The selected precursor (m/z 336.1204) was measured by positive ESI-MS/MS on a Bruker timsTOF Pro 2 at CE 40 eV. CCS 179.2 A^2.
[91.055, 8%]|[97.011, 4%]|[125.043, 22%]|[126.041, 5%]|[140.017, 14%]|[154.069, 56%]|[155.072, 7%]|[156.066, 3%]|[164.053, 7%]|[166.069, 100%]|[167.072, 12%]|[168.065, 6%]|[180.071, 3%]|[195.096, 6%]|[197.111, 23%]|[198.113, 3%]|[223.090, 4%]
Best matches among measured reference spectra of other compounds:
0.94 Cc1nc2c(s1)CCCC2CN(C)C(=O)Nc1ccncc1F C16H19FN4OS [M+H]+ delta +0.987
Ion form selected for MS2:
[M+H]+
Formula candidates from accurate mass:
C16H21N3OS2 (+1.5 ppm), C8H23ClN5O5P (+1.8 ppm), C12H22Cl2F3N3 (-3.5 ppm); 66 CHNOPSFCl formulas within 10 ppm
Assigned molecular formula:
C16H21N3OS2
What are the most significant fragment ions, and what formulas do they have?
197.111 C10H17N2S+; 166.069 C9H12NS+; 154.069 C8H12NS+
Please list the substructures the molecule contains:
urea; thiophene; thiazole
Proposed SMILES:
Cc1nc2c(s1)CCCC2CN(C)C(=O)Nc1cscc1C
